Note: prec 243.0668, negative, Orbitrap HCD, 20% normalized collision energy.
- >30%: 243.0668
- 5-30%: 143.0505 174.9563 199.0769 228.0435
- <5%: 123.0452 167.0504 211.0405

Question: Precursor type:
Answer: [M-H]-
Question: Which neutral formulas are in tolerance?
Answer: C7H12N6O2S (-0.7 ppm), C7H18ClN2O3P (-1.1 ppm), C8H18Cl2N2O2 (-1.9 ppm), C14H12O4 (+2.1 ppm); 11 CHNOPSFCl formulas within 5 ppm
Question: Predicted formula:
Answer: C14H12O4
Question: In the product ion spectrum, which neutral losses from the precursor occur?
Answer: CH3 (a methyl radical) to 228.0435, CH4O (methanol) to 211.0405
Question: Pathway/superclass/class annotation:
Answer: Shikimates and Phenylpropanoids; Styrylpyrones; Kavalactones and derivatives
Question: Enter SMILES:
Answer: COc1cc(C=Cc2ccc(O)cc2)oc(=O)c1
Question: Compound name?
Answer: 6-[2-(4-Hydroxyphenyl)ethenyl]-4-methoxypyran-2-one
